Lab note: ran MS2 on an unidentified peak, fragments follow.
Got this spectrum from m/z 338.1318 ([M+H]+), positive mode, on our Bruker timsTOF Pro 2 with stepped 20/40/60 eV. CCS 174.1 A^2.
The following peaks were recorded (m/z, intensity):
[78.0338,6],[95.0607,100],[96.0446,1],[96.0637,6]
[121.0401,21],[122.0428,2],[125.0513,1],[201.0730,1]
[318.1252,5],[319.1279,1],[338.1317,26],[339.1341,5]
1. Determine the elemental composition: C16H17F2N3O3
2. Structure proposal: COc1ccc(CCNC(=O)Nc2ccncc2)cc1OC(F)F
3. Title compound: 3-{2-[3-(difluoromethoxy)-4-methoxyphenyl]ethyl}-1-(pyridin-4-yl)urea
